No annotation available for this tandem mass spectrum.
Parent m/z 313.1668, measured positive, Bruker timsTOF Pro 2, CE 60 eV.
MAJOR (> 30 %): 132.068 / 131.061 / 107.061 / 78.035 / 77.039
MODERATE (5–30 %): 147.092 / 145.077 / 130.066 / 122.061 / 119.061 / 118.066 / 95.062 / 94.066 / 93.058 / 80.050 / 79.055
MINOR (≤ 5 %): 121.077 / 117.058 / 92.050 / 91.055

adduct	[M+H]+
formula	C17H20N4O2
smiles	c1c(C(=O)NC2CCN(c3ccccn3)C2)cc(CC)[nH]c1=O
name	6-ethyl-2-oxo-N-[1-(pyridin-2-yl)pyrrolidin-3-yl]-1,2-dihydropyridine-4-carboxamide
